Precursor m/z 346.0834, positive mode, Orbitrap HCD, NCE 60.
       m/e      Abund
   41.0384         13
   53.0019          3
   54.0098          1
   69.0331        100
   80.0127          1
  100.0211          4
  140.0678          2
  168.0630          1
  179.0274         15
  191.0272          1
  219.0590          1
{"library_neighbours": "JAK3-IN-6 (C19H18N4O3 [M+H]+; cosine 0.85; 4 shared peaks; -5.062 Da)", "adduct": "[M+H]+", "candidate_formulas": "C12H8F5N7 (0.0 ppm), C9H20N3O7PS (+0.5 ppm), C14H14F3N3O2S (+0.7 ppm), C10H21FN3O3PS2 (+4.4 ppm); 49 CHNOPSFCl formulas within 5 ppm", "formula": "C14H14F3N3O2S", "smiles": "CC(Cn1nc(-c2cccs2)ccc1=O)C(=O)NCC(F)(F)F"}
